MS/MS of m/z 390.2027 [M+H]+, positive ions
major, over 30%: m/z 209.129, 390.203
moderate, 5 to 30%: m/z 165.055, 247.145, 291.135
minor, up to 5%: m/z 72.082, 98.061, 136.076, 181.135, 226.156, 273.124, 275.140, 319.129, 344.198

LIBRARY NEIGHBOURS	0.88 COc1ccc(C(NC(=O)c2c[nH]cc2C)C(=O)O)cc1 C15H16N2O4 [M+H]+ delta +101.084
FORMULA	C20H27N3O5
RDBE	9
GROUPS	carboxylic acid, amide, methoxy, urea, benzene ring, piperidine, pyrrolidine
SMILES	COc1ccc(C(NC(=O)C2CCCN(C(=O)N3CCCC3)C2)C(=O)O)cc1
NAME	2-(4-methoxyphenyl)-2-{[1-(pyrrolidine-1-carbonyl)piperidin-3-yl]formamido}acetic acid
INSTRUMENT	Bruker timsTOF Pro 2
COLLISION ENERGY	20 eV
CCS	193.7
